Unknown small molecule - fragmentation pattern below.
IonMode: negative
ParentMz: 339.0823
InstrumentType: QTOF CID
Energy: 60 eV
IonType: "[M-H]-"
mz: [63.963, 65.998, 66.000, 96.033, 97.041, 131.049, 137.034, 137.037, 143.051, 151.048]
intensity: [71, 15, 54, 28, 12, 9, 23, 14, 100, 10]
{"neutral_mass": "340.0893", "precursor_ion": "C15H16FN2O4S-", "fragments": "137.034 C6H5N2O2-; 96.033 C4H4N2O-; 65.998 C3NO-; 63.963 O2S-", "formula": "C15H17FN2O4S", "rdbe": "8", "groups": "amide; sulfone; benzene ring; aryl fluoride", "smiles": "Cc1cc(NC(=O)C(C)S(=O)(=O)C(C)c2ccccc2F)on1"}
